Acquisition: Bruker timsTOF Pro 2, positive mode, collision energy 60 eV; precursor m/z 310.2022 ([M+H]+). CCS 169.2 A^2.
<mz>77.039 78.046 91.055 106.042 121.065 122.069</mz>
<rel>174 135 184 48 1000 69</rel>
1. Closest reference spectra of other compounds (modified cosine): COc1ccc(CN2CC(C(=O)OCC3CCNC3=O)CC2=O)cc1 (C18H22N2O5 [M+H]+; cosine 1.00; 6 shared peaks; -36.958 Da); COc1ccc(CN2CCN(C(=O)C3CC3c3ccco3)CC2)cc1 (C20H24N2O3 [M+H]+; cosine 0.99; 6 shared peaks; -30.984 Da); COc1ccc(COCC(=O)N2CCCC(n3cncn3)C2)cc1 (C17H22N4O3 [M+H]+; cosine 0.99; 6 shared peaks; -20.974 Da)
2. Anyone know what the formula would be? C17H27NO4
3. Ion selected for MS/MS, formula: C17H28NO4+
4. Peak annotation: 121.065 C8H9O+; 106.042 C7H6O+; 91.055 C7H7+; 78.046 C6H6+; 77.039 C6H5+
5. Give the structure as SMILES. COc1ccc(COCC(O)CN2CC(C)OCC2C)cc1
